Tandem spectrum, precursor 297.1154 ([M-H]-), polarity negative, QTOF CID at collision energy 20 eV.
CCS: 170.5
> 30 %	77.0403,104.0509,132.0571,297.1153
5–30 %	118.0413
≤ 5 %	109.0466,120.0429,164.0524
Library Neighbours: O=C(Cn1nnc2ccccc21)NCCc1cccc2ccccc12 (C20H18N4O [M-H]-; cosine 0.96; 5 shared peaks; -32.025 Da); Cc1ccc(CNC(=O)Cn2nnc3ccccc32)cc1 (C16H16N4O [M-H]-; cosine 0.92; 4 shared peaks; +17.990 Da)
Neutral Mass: 298.1230
Formula: C16H15FN4O
Fragments: 132.0571 C7H6N3-, 118.0413 C6H4N3-
Smiles: O=C(Cn1nnc2ccccc21)NCCc1cccc(F)c1
